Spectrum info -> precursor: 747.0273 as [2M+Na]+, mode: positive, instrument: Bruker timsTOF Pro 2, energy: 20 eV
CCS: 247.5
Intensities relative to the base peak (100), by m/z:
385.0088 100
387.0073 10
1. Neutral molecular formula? C16H11FN2O3S2
